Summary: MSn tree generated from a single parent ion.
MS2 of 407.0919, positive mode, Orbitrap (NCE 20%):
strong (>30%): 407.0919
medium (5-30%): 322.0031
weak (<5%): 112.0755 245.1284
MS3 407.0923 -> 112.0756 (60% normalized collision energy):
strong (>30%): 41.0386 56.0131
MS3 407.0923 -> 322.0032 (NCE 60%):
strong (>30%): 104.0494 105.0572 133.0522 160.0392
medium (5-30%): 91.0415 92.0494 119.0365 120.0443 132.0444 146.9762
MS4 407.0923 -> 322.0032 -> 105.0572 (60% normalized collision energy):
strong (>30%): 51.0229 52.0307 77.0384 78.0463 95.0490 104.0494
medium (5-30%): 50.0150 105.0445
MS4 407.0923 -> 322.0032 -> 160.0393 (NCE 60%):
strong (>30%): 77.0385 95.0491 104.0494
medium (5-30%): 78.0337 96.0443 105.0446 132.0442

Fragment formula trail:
C20H21Cl2N2O3+ -(C14H11Cl2NO2)-> C6H10NO+
C20H21Cl2N2O3+ -(C5H11N)-> C15H10Cl2NO3+ -(C8H3Cl2O3)-> C7H7N+
C20H21Cl2N2O3+ -(C5H11N)-> C15H10Cl2NO3+ -(C6H4Cl2O)-> C9H6NO2+
Q: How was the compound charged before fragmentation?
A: [M+H]+
Q: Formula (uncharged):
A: C20H20Cl2N2O3
Q: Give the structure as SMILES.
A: O=C(COc1ccc(Cl)cc1Cl)Nc1ccc(C(=O)N2CCCCC2)cc1
